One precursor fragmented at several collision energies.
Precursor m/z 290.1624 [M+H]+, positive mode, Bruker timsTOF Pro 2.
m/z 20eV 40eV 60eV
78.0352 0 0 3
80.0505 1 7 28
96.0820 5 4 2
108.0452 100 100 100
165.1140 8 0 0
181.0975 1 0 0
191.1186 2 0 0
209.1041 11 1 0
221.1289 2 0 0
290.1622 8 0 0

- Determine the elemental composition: C14H19N5O2
- Assigned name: 1-(1-methyl-1H-pyrrole-2-carbonyl)-3-[(1H-1,2,3-triazol-1-yl)methyl]piperidin-3-ol
- What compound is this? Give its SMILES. Cn1cccc1C(=O)N1CCCC(O)(Cn2ccnn2)C1
